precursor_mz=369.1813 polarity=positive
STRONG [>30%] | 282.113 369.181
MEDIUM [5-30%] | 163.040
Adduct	[M+H]+
Neutral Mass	368.1736
Formula	C21H24N2O4
Smiles	COC(=O)c1ccc(C(=O)NCc2ccc(CN3CCOCC3)cc2)cc1
Name	methyl 4-[({4-[(morpholin-4-yl)methyl]phenyl}methyl)carbamoyl]benzoate
Instrument	Bruker timsTOF Pro 2
Collision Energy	20 eV
Ccs	191.9
